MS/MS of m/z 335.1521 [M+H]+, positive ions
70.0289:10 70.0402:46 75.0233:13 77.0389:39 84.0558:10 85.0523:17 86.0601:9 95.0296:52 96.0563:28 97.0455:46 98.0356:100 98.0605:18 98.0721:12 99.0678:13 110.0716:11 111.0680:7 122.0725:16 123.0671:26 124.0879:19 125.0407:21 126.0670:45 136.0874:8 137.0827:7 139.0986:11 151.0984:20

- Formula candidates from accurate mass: C8H21ClF2N8O2 (+1.2 ppm), C16H19FN4O3 (+2.1 ppm), C19H18N4O2 (+5.5 ppm), C16H19F5N2 (-6.0 ppm), C13H20F6N2O (-9.5 ppm); 55 CHNOPSFCl formulas within 10 ppm
- What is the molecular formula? C16H19FN4O3
- Label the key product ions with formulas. 125.0407 C7H6FO+; 97.0455 C6H6F+; 95.0296 C6H4F+; 77.0389 C6H5+; 70.0402 C2H4N3+
- Do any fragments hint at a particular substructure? 77.0389 = phenyl
- Structure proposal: CCn1cnnc1C1CN(C(=O)COc2ccccc2F)CCO1
- Which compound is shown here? 1-[2-(4-ethyl-4H-1,2,4-triazol-3-yl)morpholin-4-yl]-2-(2-fluorophenoxy)ethan-1-one
- Instrument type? Bruker timsTOF Pro 2
- Which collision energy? 60 eV
- CCS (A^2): 170.2
